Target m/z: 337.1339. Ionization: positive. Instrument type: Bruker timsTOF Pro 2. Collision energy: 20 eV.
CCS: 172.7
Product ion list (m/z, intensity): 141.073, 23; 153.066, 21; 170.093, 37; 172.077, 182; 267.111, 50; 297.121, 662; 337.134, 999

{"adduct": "[M+Na]+", "formula": "C15H20F2N2O3", "fragments": "297.121 C15H18N2NaO3+; 267.111 C14H16N2NaO2+; 170.093 C10H13NNa+", "groups": "amide; methoxy; aniline nitrogen; benzene ring; pyrrolidine", "smiles": "COCCC(=O)NC1CCN(c2ccccc2OC(F)F)C1"}
